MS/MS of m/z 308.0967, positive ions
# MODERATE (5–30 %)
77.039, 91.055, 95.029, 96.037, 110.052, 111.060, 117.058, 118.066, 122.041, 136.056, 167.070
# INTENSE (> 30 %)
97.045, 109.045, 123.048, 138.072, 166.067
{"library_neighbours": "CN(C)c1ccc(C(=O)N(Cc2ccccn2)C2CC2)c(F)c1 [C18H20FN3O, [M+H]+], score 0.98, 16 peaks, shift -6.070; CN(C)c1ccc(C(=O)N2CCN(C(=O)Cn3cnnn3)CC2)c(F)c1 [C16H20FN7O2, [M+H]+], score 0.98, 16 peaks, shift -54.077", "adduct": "[M+H]+", "neutral_mass": "307.0888", "candidate_formulas": "C15H15ClFN3O (+2.1 ppm), C18H14ClN3 (+5.9 ppm), C10H21ClF2NO3P (-7.0 ppm); 47 CHNOPSFCl formulas within 10 ppm", "formula": "C15H15ClFN3O", "precursor_ion": "C15H16ClFN3O+", "diagnostic_ions": "109.045 = fluorobenzyl; 77.039 = phenyl", "smiles": "CN(C)c1ccc(C(=O)NCc2cc(Cl)ccn2)c(F)c1", "name": "N-[(4-chloropyridin-2-yl)methyl]-4-(dimethylamino)-2-fluorobenzamide", "instrument": "Bruker timsTOF Pro 2", "collision_energy": "60 eV", "ccs": "170.4"}
